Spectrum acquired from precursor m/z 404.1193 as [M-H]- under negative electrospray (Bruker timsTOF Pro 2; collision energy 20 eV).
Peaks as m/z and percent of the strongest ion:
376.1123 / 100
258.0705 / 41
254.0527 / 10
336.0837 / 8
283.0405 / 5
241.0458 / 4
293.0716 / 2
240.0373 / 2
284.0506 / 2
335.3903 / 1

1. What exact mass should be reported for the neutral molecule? 405.1259
2. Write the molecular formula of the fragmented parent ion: C21H18N5O2S-
3. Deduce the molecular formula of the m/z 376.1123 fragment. C21H18N3O2S-
4. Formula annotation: C21H19N5O2S
5. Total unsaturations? 15
6. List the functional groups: amide; benzene ring; thiazole; pyrimidine; alkyne
7. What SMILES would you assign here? C#CCCC1(CCNC(=O)c2cnc3sc(Cc4ccccc4)cn3c2=O)N=N1
